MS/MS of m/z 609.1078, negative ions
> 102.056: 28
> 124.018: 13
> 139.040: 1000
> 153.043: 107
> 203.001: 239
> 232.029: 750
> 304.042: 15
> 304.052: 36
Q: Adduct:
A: [2M-H]-
Q: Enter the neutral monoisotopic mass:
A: 305.0569
Q: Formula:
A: C11H15NO7S
Q: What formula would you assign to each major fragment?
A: 232.029 C8H10NO5S-; 203.001 C7H7O5S-; 139.040 C7H7O3-
Q: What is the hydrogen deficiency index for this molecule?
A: 5
Q: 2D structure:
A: O=S(=O)(c1cc(C(=O)OC)c(C)o1)N(C)C(C)C(=O)O
Q: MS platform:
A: Bruker timsTOF Pro 2
Q: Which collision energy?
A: 60 eV
Q: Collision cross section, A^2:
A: 220.8
